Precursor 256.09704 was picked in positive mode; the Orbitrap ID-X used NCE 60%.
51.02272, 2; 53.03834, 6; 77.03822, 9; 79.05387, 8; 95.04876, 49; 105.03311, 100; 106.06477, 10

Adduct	[M+H]+
Neutral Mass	255.0895
Formula	C15H13NO3
Precursor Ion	C15H14NO3+
Fragments	106.06477 C7H8N+; 105.03311 C7H5O+; 77.03822 C6H5+
Smiles	O=C(NC(C(=O)O)c1ccccc1)c1ccccc1
